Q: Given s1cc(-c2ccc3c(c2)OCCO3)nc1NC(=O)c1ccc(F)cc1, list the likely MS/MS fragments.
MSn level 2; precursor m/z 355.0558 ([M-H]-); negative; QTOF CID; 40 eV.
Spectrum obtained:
mid-size peaks (5-30%): 146.0253	294.0445	355.0556 [C18H12FN2O3S-]
big peaks (30-100%): 163.0316	299.0305 [C15H8FN2O2S-]	327.0250 [C16H8FN2O3S-]
